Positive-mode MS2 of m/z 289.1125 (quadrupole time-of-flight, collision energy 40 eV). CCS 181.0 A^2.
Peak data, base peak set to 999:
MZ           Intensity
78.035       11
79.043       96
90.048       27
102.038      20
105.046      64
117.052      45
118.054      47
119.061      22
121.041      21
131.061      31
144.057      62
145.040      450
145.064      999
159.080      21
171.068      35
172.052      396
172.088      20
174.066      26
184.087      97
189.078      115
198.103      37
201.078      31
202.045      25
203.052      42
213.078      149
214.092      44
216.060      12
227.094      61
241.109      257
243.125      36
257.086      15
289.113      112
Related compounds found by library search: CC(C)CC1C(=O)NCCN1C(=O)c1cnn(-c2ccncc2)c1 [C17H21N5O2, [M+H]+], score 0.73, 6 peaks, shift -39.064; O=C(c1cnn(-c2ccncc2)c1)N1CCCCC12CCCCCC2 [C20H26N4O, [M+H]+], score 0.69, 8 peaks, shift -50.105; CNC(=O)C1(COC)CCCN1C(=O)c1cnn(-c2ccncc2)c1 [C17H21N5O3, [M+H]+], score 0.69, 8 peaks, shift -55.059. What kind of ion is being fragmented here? [M+H]+. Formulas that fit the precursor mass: C10H19ClF2N2O3 (0.0 ppm), C14H16N4OS (+2.6 ppm), C19H13FN2 (-3.7 ppm); 35 CHNOPSFCl formulas within 10 ppm. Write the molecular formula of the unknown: C14H16N4OS. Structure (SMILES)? CSC1(CNC(=O)c2cnn(-c3cccnc3)c2)CC1.
